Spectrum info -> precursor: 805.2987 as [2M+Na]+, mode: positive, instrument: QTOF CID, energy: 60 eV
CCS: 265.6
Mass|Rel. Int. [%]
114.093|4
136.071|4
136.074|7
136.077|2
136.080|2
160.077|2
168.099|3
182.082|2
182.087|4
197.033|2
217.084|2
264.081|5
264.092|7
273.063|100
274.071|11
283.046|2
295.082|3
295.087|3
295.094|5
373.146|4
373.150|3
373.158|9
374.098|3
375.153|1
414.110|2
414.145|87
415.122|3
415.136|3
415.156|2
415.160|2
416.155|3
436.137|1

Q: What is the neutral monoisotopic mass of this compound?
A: 391.1543
Q: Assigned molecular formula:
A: C19H22FN3O5
Q: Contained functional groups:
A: carboxylic acid; amide; benzene ring; aryl fluoride
Q: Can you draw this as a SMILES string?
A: Cc1ccc(-c2noc(CCC(=O)N(CC(=O)O)C3CCOCC3)n2)cc1F
